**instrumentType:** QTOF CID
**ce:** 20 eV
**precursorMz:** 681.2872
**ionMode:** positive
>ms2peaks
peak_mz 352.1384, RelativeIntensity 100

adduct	[2M+Na]+
formula	C16H19N5O3
fragments	352.1384 C16H19N5NaO3+
